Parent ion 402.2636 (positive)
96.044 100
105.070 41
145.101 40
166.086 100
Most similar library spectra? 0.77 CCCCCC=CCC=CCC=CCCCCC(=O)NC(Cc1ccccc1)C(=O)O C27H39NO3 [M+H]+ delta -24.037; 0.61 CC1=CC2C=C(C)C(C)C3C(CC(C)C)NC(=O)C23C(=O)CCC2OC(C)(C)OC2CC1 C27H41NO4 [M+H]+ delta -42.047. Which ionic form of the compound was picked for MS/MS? [M+H]+. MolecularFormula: C24H35NO4. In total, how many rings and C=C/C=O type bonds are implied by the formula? 8. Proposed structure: CC1=CC2C3C4OC(C)(CCC4O)C3CC(=O)C23C(=O)NC(CC(C)C)C3C1C. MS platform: Orbitrap ID-X. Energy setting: 60% (normalized).
